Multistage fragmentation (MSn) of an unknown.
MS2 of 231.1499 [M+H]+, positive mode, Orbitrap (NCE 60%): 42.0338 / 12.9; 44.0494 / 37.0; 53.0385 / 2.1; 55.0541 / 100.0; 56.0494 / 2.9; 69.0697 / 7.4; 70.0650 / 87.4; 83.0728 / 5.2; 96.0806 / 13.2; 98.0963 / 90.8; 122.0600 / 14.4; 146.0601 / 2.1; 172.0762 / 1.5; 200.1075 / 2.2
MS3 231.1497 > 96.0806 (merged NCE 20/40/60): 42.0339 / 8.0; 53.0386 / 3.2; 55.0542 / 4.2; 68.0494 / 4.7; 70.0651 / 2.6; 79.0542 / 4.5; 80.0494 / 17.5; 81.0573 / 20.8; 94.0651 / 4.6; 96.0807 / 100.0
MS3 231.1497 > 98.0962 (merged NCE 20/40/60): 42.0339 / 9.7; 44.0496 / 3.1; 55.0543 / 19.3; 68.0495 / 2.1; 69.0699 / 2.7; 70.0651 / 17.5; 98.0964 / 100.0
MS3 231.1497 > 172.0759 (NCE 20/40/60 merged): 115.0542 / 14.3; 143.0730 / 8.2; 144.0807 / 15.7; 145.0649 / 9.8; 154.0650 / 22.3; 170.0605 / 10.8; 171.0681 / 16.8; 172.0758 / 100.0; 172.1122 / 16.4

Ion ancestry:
C14H19N2O+ -(C8H9NO)-> C6H10N+
C14H19N2O+ -(C8H7NO)-> C6H12N+
C14H19N2O+ -(C3H9N)-> C11H10NO+
Question: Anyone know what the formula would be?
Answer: C14H18N2O
Question: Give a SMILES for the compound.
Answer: C1CN(C)CCC1c1c[nH]c2ccc(O)cc12
